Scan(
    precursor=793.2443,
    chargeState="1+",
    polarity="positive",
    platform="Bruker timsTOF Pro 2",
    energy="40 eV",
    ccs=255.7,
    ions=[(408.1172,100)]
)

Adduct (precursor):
[2M+Na]+
Composition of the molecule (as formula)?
C19H19N3O6
Precursor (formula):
C38H38N6NaO12+
Note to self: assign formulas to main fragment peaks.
408.1172 C19H19N3NaO6+
